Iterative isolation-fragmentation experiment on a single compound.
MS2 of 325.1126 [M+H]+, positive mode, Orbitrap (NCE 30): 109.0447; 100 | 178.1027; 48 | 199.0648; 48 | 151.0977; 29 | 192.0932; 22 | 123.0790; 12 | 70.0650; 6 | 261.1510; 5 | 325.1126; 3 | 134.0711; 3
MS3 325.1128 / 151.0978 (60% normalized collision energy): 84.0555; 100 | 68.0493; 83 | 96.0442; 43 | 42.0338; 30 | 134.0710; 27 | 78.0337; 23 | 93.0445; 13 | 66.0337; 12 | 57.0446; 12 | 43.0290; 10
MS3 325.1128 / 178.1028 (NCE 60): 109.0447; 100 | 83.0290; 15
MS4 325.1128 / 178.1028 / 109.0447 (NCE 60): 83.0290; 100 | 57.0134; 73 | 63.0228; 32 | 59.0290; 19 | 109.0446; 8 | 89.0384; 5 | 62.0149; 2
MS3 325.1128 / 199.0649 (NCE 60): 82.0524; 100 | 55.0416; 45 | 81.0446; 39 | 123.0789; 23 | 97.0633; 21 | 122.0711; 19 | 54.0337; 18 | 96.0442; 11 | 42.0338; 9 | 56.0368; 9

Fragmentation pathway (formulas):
C14H18FN4O2S+, minus C7H7FO2S gives C7H11N4+
C14H18FN4O2S+, minus C7H7FO gives C7H11N4OS+
Question: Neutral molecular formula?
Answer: C14H17FN4O2S
Question: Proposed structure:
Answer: Cc1nc(C2CCCN2S(=O)(=O)Cc2cccc(F)c2)n[nH]1
Question: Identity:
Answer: 3-{1-[(3-FLUOROPHENYL)METHANESULFONYL]PYRROLIDIN-2-YL}-5-METHYL-4H-1,2,4-TRIAZOLE
